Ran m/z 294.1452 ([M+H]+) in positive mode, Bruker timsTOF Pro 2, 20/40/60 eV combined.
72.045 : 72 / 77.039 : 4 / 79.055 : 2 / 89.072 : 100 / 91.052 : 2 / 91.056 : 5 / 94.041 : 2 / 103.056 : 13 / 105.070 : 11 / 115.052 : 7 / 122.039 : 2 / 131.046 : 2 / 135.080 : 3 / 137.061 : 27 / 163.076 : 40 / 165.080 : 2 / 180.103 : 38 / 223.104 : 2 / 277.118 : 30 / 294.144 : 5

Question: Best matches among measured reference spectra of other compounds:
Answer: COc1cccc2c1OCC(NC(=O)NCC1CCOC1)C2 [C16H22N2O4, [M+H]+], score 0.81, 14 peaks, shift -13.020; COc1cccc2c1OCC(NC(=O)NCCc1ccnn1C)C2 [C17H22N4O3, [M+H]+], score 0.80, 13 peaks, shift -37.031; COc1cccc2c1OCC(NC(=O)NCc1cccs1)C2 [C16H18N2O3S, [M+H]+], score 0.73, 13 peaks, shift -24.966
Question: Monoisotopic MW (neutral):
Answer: 293.1376
Question: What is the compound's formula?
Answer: C14H19N3O4
Question: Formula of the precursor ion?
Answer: C14H20N3O4+
Question: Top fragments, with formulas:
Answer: 277.118 C14H17N2O4+, 180.103 C10H14NO2+, 163.076 C10H11O2+, 89.072 C3H9N2O+, 72.045 C3H6NO+
Question: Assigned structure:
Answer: COc1cccc2c1OCC(NC(=O)NCCC(N)=O)C2
